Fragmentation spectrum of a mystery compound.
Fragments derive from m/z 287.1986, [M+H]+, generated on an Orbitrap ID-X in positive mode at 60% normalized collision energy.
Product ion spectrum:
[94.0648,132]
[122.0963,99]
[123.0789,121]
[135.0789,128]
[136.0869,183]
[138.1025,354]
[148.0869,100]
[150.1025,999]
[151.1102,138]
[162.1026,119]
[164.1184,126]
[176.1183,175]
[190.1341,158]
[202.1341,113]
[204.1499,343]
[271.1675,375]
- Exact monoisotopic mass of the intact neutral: 286.1906
- Precursor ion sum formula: C15H23N6+
- Annotate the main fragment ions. 271.1675 C14H19N6+; 204.1499 C12H18N3+; 190.1341 C11H16N3+; 176.1183 C10H14N3+; 151.1102 C8H13N3+; 150.1025 C8H12N3+; 138.1025 C7H12N3+; 136.0869 C7H10N3+
- Can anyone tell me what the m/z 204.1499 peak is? C12H18N3+
- Single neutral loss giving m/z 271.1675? CH4
- Deduce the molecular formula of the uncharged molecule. C15H22N6
- Anyone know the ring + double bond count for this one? 8
- Anyone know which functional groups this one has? piperidine; pyrimidine
- Structure, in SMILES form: c1(N2CCCC(c3n[nH]c(C)n3)C2)cc(C(C)C)ncn1
